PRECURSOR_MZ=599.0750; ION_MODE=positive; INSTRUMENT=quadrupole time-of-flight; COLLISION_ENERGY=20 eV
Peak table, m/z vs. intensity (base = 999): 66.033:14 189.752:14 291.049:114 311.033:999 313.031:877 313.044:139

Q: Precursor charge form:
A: [2M+Na]+
Q: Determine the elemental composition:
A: C12H14Cl2N2O2
Q: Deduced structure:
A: C1(N)CCN(C(=O)COc2ccc(Cl)c(Cl)c2)C1
